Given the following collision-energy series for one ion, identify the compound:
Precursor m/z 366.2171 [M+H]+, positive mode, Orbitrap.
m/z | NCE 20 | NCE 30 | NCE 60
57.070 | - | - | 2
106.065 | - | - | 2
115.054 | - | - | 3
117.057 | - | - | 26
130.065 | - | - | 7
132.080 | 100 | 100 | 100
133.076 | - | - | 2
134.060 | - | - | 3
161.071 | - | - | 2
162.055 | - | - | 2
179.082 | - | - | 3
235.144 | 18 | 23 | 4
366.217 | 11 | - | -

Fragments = 235.144 C13H19N2O2+, 132.080 C9H10N+, 117.057 C8H7N+
Formula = C22H27N3O2
Smiles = CC(C)CN(C(=O)c1cc(C2CC2)[nH]c(=O)c1)C1CCCc2cccnc21
